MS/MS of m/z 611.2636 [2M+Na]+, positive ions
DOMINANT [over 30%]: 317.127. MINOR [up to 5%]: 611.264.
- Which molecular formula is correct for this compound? C18H18N2O2
- Fragment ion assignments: 317.127 C18H18N2NaO2+
- Equivalents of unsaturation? 11
- MS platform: Bruker timsTOF Pro 2
- Energy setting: 20 eV
- Collision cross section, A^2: 254.5
